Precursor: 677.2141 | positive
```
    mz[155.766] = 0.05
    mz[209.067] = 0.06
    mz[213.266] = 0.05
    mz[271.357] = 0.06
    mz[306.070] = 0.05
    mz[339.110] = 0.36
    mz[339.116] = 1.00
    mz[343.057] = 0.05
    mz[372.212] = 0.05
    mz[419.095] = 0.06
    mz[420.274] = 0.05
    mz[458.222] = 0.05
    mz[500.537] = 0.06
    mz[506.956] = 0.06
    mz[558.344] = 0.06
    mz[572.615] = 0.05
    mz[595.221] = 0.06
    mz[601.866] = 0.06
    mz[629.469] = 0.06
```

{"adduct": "[2M+H]+", "formula": "C12H17F3N4O2S", "precursor_ion": "C24H35F6N8O4S2+", "rdbe": "5", "instrument": "Bruker timsTOF Pro 2", "collision_energy": "20 eV", "ccs": "219.1"}
